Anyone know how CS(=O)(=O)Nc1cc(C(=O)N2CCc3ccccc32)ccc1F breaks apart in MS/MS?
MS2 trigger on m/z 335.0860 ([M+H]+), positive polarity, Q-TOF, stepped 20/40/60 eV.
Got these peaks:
**tall (>30%)** 335.088 [C16H16FN2O3S+]	216.013 [C8H7FNO3S+]	137.028
**medium (5-30%)** 256.101 [C15H13FN2O+]	255.094	109.033
**short (<5%)** 240.083 [C15H11FNO+]	237.083 [C15H10FN2+]	126.036	82.022
